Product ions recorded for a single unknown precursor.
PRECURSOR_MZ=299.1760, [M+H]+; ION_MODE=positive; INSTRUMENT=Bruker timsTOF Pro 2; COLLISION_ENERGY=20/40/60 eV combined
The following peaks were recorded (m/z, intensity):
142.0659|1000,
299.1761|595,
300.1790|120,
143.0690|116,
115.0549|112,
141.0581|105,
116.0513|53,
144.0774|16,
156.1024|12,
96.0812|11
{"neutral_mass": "298.1681", "precursor_ion": "C18H23N2O2+", "fragments": "142.0659 C10H8N+; 141.0581 C10H7N+", "formula": "C18H22N2O2", "groups": "carboxylic acid, tertiary amine, benzene ring, pyridine", "smiles": "O=C(O)CC1CCCN(Cc2cccc3cccnc23)CC1"}
